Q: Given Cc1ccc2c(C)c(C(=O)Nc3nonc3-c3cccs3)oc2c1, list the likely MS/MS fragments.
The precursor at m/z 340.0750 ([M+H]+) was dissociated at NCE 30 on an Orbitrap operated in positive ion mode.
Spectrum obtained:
119.085:5[C9H11+] 126.001:3 139.009:2 147.080:15[C10H11O+] 150.996:3[C6H3N2OS+] 172.076:5[C11H10NO+] 173.060:100[C11H9O2+] 194.002:2[C7H4N3O2S+] 215.082:5 310.077:9
